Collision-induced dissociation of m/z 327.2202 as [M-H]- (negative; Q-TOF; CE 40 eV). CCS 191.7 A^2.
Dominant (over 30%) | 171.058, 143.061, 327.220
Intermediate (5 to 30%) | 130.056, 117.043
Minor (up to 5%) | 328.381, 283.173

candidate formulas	C9H29FN10S (-2.0 ppm), C19H28N4O (+3.5 ppm), C19H36S2 (+5.0 ppm), C16H32N4OS (-6.7 ppm), C12H25FN10 (+8.2 ppm); 13 CHNOPSFCl formulas within 10 ppm
formula	C19H28N4O
fragments	171.058 C10H7N2O-, 143.061 C9H7N2-, 130.056 C8H6N2-
smiles	[nH]1c(CCC(=O)NCC2CCCN(C(C)C)C2)nc2ccccc12
name	3-(1H-1,3-benzodiazol-2-yl)-N-{[1-(propan-2-yl)piperidin-3-yl]methyl}propanamide
